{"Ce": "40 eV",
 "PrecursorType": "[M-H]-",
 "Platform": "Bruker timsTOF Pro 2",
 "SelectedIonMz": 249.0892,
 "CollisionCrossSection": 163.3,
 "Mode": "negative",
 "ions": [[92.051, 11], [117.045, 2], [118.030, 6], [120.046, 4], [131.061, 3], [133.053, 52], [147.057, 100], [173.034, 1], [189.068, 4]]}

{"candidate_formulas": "C13H10N6 (-0.9 ppm), C11H19ClO4 (-2.8 ppm), C12H14N2O4 (+4.5 ppm); 16 CHNOPSFCl formulas within 10 ppm", "formula": "C12H14N2O4", "fragments": "189.068 C10H9N2O2-, 147.057 C8H7N2O-, 133.053 C8H7NO-, 131.061 C8H7N2-, 120.046 C7H6NO-, 118.030 C7H4NO-, 92.051 C6H6N-", "class": "Organic acids and derivatives > Carboxylic acids and derivatives", "smiles": "COC(=O)CNC(=O)c1ccc(NC(C)=O)cc1"}
